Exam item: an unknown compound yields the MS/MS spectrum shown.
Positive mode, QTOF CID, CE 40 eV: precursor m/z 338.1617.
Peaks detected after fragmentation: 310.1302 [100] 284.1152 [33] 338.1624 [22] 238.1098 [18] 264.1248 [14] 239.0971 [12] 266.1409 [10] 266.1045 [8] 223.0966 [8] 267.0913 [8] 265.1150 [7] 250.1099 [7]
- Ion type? [M+H]+
- Parent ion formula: C18H20N5O2+
- Looking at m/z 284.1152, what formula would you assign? C14H14N5O2+
- Elemental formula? C18H19N5O2
- Groups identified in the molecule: carboxylic acid; pyridine; pyrazole
- Putative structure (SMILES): Cc1nn(C)c2nc(C=Cc3cnn(C4CCC4)c3)cc(C(=O)O)c12
